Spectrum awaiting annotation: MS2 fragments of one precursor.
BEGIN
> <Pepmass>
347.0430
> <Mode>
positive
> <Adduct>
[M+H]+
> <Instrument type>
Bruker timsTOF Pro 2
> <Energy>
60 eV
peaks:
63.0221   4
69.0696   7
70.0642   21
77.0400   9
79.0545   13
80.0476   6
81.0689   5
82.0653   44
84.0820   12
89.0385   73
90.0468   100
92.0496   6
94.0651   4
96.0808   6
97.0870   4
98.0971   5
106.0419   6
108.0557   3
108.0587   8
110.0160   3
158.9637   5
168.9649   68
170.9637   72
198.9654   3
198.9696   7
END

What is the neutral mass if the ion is [M+H]+? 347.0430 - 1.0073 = 346.0357 Da.
Allowing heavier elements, C13H19BrN2O2S fits at +1.9 ppm (RDBE 5).
Product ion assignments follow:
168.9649 C7H6Br+, loss of C6H14N2O2S
90.0468 C7H6+, loss of C6H14BrN2O2S
89.0385 C7H5+, loss of C6H15BrN2O2S
82.0653 C5H8N+, loss of C8H12BrNO2S
70.0642 C4H8N+, loss of C9H12BrNO2S
Putative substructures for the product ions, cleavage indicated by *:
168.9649 *c1ccc(C)cc1Br
90.0468 *c1ccc(C)cc1*
89.0385 *c1ccc(C)cc1*
82.0653 *C1CCCNC1
Answer: C13H19BrN2O2S, Cc1ccc(S(=O)(=O)NCC2CCCNC2)c(Br)c1
